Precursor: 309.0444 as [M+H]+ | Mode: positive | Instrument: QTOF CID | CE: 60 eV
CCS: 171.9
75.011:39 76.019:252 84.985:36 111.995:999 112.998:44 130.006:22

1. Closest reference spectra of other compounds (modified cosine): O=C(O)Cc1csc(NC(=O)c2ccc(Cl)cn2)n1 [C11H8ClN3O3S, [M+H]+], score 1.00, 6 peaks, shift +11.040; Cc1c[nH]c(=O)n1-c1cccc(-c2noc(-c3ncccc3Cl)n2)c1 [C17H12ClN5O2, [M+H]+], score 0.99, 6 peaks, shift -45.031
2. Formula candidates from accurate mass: C14H10ClFN2O3 (+2.4 ppm), C12H6F2N4O4 (+4.6 ppm), C10H8F4N4OS (+5.3 ppm), C7H12F4N4OS2 (-5.7 ppm), C9H19Cl2O5P (+7.8 ppm); 87 CHNOPSFCl formulas within 10 ppm
3. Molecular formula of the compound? C14H10ClFN2O3
4. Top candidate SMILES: COC(=O)c1ccc(NC(=O)c2ccc(Cl)cn2)c(F)c1
